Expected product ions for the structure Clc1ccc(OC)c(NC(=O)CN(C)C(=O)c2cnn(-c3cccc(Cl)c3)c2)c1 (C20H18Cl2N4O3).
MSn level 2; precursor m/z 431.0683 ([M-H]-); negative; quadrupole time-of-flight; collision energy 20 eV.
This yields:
mass	Abundance [%]
121.041	22
156.022	4
177.022	14
227.059	4
248.060	11
259.014	2
274.039	100
304.049	7
364.061	2
431.068	45
